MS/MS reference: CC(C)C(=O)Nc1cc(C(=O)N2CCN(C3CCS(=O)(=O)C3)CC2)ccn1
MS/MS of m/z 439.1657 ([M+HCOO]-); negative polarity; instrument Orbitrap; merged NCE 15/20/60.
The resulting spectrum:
strong [above 30% of base peak]: 393.1601 [C18H25N4O4S-]
medium [5-30%]: 44.9979 / 63.9625 [O2S-] / 69.0346 [C4H5O-] / 93.0460 [C5H5N2-] / 117.0018 [C4H5O2S-] / 205.1097 [C10H13N4O-] / 231.1254 [C12H15N4O-] / 275.1513 [C14H19N4O2-] / 301.1672 [C16H21N4O2-]
weak [below 5%]: 90.9861 [C2H3O2S-] / 163.0880 [C9H11N2O-]
